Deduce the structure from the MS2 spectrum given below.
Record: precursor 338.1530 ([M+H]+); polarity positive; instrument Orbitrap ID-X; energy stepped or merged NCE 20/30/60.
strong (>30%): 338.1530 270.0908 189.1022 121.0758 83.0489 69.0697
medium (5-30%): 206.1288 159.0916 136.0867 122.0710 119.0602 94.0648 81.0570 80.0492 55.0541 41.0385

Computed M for [M+H]+: 338.1530 - 1.0073 = 337.1457
24 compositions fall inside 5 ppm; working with C16H23N3O3S (-0.9 ppm; RDBE 7).
Diagnostic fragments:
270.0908 C11H16N3O3S+, loss of C5H8
189.1022 C11H13N2O+, loss of C5H11NO2S
121.0758 C7H9N2+, loss of C9H15NO3S
94.0648 C6H8N+, loss of C10H16N2O3S
83.0489 C5H7O+, loss of C11H17N3O2S
81.0570 C5H7N+, loss of C11H17N2O3S
69.0697 C5H9+, loss of C11H15N3O3S
Annotated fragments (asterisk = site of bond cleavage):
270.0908 *NS(=O)(=O)c1cccc(N2CC3COCC3C2)n1
189.1022 *c1cccc(N2CC3COCC3C2)n1
69.0697 *C1CC(C)C1
Correct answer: n1c(N2CC3COCC3C2)cccc1S(=O)(=O)NC1CC(C)C1 with formula C16H23N3O3S
